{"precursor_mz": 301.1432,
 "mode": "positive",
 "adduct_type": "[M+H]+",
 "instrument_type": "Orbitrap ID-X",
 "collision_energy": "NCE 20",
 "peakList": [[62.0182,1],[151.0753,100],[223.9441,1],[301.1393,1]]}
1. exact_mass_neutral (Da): 300.1362
2. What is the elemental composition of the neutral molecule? C18H20O4
3. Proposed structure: COc1ccc(C(=O)CCc2ccc(OC)c(OC)c2)cc1
4. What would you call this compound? 3-(3,4-dimethoxyphenyl)-1-(4-methoxyphenyl)-1-propanone
